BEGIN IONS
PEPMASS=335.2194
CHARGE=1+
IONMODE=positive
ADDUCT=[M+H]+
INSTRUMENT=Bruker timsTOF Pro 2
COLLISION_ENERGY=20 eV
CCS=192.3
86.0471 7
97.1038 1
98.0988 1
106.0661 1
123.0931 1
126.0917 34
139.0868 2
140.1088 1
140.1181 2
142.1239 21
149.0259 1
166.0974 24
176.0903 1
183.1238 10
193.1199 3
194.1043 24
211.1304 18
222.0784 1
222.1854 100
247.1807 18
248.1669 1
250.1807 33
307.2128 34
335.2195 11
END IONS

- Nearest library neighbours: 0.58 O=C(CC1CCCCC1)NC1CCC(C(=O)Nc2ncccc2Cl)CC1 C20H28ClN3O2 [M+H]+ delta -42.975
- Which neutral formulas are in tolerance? C16H26N6O2 (+1.2 ppm), C14H31N4O3P (-3.8 ppm), C15H31ClN4O2 (-4.3 ppm), C18H35ClOS (+7.2 ppm), C17H35O2PS (+7.7 ppm); 21 CHNOPSFCl formulas within 10 ppm
- State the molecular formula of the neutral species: C16H26N6O2
- Assign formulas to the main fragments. 250.1807 C15H24NO2+, 247.1807 C15H23N2O+, 222.1854 C14H24NO+, 211.1304 C8H15N6O+, 194.1043 C8H12N5O+, 142.1239 C8H16NO+, 126.0917 C7H12NO+, 86.0471 CH4N5+
- What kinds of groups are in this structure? amide
- Output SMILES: C1(C(=O)Nc2nnn[nH]2)CCC(NC(=O)CC2CCCCC2)CC1
